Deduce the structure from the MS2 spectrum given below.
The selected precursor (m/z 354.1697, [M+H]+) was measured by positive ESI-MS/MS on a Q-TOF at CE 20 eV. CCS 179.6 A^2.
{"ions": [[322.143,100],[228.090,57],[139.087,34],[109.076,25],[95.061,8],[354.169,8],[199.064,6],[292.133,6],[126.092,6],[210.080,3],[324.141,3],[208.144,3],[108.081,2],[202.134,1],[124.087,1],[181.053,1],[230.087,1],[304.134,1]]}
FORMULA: C16H24ClN5O2
SMILES: COCn1ncc(C)c1CNC1CC(Cn2cc(Cl)cn2)CC1O
